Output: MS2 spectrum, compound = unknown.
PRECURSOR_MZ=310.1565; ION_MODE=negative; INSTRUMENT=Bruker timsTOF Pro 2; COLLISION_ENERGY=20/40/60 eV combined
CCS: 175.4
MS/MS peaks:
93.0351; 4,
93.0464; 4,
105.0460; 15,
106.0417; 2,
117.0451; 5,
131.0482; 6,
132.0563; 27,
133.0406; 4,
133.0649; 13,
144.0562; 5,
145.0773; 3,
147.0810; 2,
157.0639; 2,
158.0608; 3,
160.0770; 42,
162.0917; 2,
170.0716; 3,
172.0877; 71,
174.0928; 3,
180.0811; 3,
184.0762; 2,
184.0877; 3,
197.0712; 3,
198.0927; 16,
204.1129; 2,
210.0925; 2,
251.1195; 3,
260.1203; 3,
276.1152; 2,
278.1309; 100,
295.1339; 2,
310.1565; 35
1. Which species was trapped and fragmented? [M-H]-
2. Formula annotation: C18H21N3O2
3. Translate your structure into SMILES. COC1CC(c2ncc[nH]2)N(CC2=Cc3ccccc3OC2)C1
